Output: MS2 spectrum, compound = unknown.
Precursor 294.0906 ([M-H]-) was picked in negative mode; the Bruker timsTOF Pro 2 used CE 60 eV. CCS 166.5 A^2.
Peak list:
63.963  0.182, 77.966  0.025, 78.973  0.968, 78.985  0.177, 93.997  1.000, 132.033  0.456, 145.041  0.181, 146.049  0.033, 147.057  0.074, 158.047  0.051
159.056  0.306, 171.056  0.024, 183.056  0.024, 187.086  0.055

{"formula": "C13H17N3O3S", "smiles": "CS(=O)(=O)NC1CCCN(c2nccc3occc23)C1"}
